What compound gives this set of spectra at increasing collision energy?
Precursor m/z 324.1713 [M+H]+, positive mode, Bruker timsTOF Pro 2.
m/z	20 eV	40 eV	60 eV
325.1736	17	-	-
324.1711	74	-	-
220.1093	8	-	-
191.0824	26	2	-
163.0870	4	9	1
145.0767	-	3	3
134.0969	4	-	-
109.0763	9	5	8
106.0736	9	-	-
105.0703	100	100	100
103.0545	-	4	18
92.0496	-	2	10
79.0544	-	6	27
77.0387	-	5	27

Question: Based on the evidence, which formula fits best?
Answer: C19H21N3O2
Question: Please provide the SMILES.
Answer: Cc1ccc(CN2CC(C(=O)Nc3ncccc3C)CC2=O)cc1
